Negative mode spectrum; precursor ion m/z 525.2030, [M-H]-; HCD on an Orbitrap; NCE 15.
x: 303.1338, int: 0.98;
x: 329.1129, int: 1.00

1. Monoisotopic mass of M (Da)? 526.2104
2. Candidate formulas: C31H30N2O6 (-0.2 ppm), C19H33F2N6O7P (-2.6 ppm), C25H39N2O4PS2 (+2.6 ppm); 201 CHNOPSFCl formulas within 5 ppm
3. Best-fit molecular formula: C31H30N2O6
4. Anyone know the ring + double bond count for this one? 18
5. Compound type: Benzenoids > Fluorenes
6. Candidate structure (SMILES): c1cccc2c(CC(NC(=O)OCC3c4ccccc4-c4ccccc43)C(=O)O)cn(C(=O)OC(C)(C)C)c12
7. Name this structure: Fmoc-D-Trp(Boc)-OH
